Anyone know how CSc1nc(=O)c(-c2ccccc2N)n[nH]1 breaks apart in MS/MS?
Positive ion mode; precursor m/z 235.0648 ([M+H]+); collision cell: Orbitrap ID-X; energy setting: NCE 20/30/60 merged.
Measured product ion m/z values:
74.006 36
92.049 23
117.044 12
119.060 34
145.040 41
162.066 12
235.065 100
